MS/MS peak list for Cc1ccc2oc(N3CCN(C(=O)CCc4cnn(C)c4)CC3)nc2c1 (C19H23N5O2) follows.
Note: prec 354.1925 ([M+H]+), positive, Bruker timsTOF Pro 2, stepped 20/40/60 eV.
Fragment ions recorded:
intense: [95.0609 [C5H7N2+],218.1295 [C12H16N3O+],354.1932 [C19H24N5O2+]]
moderate: [149.0717 [C8H9N2O+],175.0873 [C10H11N2O+]]
faint: [70.0663 [C4H8N+],148.0766]
CCS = 180.3
